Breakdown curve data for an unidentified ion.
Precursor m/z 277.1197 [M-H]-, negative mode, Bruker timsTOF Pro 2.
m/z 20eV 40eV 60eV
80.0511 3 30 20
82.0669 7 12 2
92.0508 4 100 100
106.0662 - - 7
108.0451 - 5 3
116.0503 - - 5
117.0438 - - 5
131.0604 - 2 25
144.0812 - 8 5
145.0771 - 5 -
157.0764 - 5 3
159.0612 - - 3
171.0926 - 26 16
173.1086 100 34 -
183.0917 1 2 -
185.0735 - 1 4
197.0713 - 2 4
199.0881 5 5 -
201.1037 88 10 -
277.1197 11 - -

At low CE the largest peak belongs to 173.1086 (C11H13N2-); by high CE, 92.0508 (C6H6N-) is largest.
Write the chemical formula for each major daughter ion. 201.1037 C12H13N2O-, 173.1086 C11H13N2-, 171.0926 C11H11N2-, 131.0604 C8H7N2-, 92.0508 C6H6N-, 82.0669 C5H8N-, 80.0511 C5H6N-. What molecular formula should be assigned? C14H18N2O4. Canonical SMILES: COCC1(C(=O)O)CCCN1C(=O)c1ccnc(C)c1. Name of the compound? 2-(methoxymethyl)-1-(2-methylpyridine-4-carbonyl)pyrrolidine-2-carboxylic acid.
